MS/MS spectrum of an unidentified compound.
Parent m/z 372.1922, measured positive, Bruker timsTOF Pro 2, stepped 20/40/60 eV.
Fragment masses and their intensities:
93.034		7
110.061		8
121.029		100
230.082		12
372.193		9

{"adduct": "[M+H]+", "neutral_mass": "371.1845", "formula": "C20H25N3O4", "smiles": "CC(=O)NC1CCN(C(=O)c2ccc(OCc3c(C)noc3C)cc2)CC1", "name": "N-(1-{4-[(3,5-dimethyl-1,2-oxazol-4-yl)methoxy]benzoyl}piperidin-4-yl)acetamide"}
